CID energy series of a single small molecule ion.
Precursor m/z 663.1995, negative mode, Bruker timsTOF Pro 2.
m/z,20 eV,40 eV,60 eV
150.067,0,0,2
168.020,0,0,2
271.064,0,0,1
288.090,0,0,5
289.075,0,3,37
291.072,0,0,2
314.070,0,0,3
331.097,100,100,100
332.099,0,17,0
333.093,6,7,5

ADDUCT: [2M-H]-
FRAGMENTS: 331.097 C16H16ClN4O2-
FORMULA: C16H17ClN4O2
SMILES: Cc1c(Cl)cccc1C(=O)N1CCC(c2cc(O)nc(N)n2)C1
